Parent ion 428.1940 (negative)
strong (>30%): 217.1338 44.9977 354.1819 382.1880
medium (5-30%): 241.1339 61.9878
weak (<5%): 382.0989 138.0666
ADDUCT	[M+HCOO]-
FORMULA	C20H25N5O3
GROUPS	amide, benzene ring
NAME	N-[4-(azepane-1-carbonyl)phenyl]-1-(oxolan-3-yl)-1H-1,2,3-triazole-4-carboxamide
SMILES	O=C(Nc1ccc(C(=O)N2CCCCCC2)cc1)c1cn(C2CCOC2)nn1
INSTRUMENT	Orbitrap ID-X
COLLISION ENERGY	NCE 20%
